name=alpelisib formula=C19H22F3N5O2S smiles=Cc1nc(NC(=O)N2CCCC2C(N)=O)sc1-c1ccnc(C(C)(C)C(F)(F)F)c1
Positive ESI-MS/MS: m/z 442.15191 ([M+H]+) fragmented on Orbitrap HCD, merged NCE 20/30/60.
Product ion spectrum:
short (up to 5%): 268.05405 [C14H10N3OS+] / 273.03729. medium (5 to 30%): 288.06055 [C14H11FN3OS+] / 328.07279 [C14H13F3N3OS+]. tall (over 30%): 70.06482 [C4H8N+] / 115.08620 [C5H11N2O+].
